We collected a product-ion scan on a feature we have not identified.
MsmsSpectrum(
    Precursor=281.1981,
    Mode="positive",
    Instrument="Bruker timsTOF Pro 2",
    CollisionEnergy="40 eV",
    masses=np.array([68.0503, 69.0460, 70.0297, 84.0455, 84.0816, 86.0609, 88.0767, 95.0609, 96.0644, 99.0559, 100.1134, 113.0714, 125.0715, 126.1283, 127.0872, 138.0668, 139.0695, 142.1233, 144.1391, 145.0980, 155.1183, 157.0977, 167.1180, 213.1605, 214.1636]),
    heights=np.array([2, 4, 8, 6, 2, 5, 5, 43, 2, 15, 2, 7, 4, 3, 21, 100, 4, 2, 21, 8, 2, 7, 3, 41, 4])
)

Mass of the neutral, [M+H]+ basis: 281.1981 - 1.0073 = 280.1908 Da
The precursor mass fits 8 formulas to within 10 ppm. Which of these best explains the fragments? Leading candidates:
C11H25FN4O3 -0.9 ppm, 11%
C12H29N2O3P -2.7 ppm, 11%
C14H24N4O2 +3.2 ppm, 86%
C9H25ClN8 +6.3 ppm, 32%
C11H28N4O2S -8.8 ppm, 11%
Anyone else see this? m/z 213.1605 fits C11H21N2O2+ from C14H24N4O2 but nothing from C9H25ClN8.
We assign C14H24N4O2, which fits the MS/MS peaks best (+3.2 ppm; RDBE = 5).
Observed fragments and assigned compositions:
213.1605 C11H21N2O2+, loss of C3H4N2
145.0980 C6H13N2O2+, loss of C8H12N2
144.1391 C8H18NO+, loss of C6H7N3O
138.0668 C6H8N3O+, loss of C8H17NO
127.0872 C6H11N2O+, loss of C8H14N2O
99.0559 C4H7N2O+, loss of C10H18N2O
95.0609 C5H7N2+, loss of C9H18N2O2
Product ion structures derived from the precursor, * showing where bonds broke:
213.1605 *CCNC(=O)N1CCCOC(C(C)C)C1
145.0980 *NC(=O)N1CCCOC(*)C1
144.1391 *N1CCCOC(C(C)C)C1
138.0668 *C(=O)NCCn1cccn1
Conclusion: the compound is CC(C)C1CN(C(=O)NCCn2cccn2)CCCO1, formula C14H24N4O2.
